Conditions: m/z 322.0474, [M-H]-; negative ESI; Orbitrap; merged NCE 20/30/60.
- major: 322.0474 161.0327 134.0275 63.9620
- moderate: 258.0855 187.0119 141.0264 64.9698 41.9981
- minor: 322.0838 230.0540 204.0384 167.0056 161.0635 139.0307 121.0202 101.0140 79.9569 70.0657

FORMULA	C11H12F3N3O3S
SMILES	O=C(Nc1ccc(C(F)(F)F)nc1)N1CCS(=O)(=O)CC1
